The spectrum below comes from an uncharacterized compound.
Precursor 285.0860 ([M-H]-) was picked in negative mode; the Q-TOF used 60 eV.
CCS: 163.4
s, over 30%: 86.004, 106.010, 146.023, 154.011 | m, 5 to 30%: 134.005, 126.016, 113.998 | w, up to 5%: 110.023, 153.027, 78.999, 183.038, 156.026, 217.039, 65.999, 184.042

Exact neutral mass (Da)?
286.0929
Give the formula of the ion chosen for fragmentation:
C13H12F3N2O2-
Which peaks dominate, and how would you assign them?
154.011 C7H2F2NO-, 146.023 C6H3F3N-, 134.005 C7HFNO-, 126.016 C6H2F2N-, 106.010 C6HFN-
Which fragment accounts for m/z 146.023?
C6H3F3N-
Neutral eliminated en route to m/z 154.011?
C6H10FNO
From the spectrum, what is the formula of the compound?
C13H13F3N2O2
double_bond_equivalents:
7
Which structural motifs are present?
amide; benzene ring; aryl fluoride
Enter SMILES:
O=C(CNC(=O)C1CCC1)Nc1ccc(F)c(F)c1F
Name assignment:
2-(cyclobutylformamido)-N-(2,3,4-trifluorophenyl)acetamide
